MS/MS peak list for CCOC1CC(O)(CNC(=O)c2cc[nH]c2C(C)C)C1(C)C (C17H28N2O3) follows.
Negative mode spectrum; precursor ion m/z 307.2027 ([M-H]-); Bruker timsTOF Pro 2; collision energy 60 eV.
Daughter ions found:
TALL (>30%) at m/z 108.082 [C7H10N-].
MEDIUM (5-30%) at m/z 92.051 [C6H6N-], 133.078 [C8H9N2-], 117.046 [C7H5N2-], 118.054 [C7H6N2-].
SHORT (<5%) at m/z 131.061 [C8H7N2-].
